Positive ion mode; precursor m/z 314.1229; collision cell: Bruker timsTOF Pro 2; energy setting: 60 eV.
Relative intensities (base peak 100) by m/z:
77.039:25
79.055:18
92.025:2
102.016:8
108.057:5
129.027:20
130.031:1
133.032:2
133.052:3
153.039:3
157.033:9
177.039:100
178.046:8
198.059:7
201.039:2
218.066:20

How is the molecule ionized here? [M+H]+
What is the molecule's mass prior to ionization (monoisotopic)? 313.1150
Precursor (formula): C13H15F3N5O+
Major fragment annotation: 218.066 C7H7F3N5+
Which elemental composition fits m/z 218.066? C7H7F3N5+
How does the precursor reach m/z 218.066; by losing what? C6H8O
Predicted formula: C13H14F3N5O
Double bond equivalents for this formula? 8
functional_groups: alcohol; aniline nitrogen; pyrimidine; trifluoromethyl
Report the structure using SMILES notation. C1(CO)C=CC(Nc2cc(C)nc3nc(C(F)(F)F)nn23)C1
